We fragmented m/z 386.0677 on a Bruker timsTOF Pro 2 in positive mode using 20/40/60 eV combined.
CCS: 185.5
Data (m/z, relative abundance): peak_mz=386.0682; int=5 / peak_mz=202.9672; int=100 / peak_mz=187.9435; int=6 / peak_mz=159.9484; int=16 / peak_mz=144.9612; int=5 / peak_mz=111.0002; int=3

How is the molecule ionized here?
[M+H]+
Uncharged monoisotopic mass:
385.0596
Precursor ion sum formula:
C16H18Cl2N3O4+
Propose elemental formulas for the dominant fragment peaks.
202.9672 C8H5Cl2O2+, 144.9612 C6H3Cl2+
Suggest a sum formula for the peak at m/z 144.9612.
C6H3Cl2+
Assign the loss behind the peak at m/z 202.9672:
C8H13N3O2
Formula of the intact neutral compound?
C16H17Cl2N3O4
Q: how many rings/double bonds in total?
9
Present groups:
amide, methoxy, benzene ring, pyrrolidine, aryl chloride
SMILES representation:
COc1cc(Cl)c(Cl)cc1C(=O)N1CC(OC)CC1c1nc(C)no1
